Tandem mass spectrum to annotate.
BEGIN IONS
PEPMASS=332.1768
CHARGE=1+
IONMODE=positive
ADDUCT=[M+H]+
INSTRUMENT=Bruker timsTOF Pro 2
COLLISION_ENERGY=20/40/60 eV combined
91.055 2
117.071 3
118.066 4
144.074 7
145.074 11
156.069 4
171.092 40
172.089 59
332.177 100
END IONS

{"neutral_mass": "331.1685", "precursor_ion": "C21H22N3O+", "fragments": "172.089 C10H10N3+; 171.092 C11H11N2+; 156.069 C10H8N2+", "diagnostic_ions": "91.055 = benzyl/tropylium", "formula": "C21H21N3O", "rdbe": "13", "groups": "amide; benzene ring; imidazole", "smiles": "CC(NC(=O)c1ccc2c(c1)CCC2)c1ccc(-n2ccnc2)cc1"}
